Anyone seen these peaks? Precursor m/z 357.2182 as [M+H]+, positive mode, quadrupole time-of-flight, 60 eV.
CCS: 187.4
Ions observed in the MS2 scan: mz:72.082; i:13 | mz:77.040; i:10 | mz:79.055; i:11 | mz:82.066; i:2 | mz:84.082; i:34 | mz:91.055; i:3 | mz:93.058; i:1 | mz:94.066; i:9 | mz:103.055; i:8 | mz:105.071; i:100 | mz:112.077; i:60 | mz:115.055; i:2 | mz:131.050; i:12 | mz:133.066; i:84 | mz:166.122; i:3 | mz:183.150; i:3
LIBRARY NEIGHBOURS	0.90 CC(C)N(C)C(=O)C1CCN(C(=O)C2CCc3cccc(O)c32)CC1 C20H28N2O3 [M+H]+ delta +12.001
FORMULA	C21H28N2O3
SMILES	O=C(CC1CCOc2ccccc21)N1CCC(C(=O)N2CCCC2)CC1
NAME	2-(3,4-dihydro-2H-1-benzopyran-4-yl)-1-[4-(pyrrolidine-1-carbonyl)piperidin-1-yl]ethan-1-one
